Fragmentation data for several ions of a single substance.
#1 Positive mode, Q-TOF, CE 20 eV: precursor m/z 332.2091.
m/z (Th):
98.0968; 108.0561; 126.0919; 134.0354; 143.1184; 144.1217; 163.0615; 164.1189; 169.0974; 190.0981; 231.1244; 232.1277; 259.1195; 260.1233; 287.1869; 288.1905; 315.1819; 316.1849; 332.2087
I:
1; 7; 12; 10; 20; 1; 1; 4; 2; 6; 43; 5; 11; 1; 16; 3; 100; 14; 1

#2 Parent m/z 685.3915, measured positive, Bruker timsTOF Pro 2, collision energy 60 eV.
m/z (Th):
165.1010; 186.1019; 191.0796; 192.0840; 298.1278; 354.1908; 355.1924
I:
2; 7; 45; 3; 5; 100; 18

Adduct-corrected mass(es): 331.2018 from 332.2091 as [M+H]+, 331.2011 from 685.3915 as [2M+Na]+.
1. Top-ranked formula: C17H25N5O2
2. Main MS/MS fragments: from the [2M+Na]+ precursor, 354.1908 C17H25N5NaO2+; 298.1278 C13H17N5NaO2+; 191.0796 C8H12N2NaO2+
3. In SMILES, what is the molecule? CC(C)(C)n1cc(C#N)cc1NC(=O)NCC1(C(N)=O)CCCC1
